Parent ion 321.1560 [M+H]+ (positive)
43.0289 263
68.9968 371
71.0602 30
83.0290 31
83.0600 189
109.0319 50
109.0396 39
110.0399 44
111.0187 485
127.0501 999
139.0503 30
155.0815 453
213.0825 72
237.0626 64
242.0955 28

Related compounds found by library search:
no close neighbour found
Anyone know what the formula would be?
C15H20N4O4
Major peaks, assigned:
155.0815 C7H11N2O2+; 127.0501 C5H7N2O2+; 109.0396 C5H5N2O+; 83.0600 C4H7N2+
Report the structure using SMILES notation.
O(CC)C(=O)c1cnn(-c2nc(OCC)cc(OCC)n2)c1C
Which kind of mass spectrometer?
Orbitrap ID-X
CE:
60% (normalized)
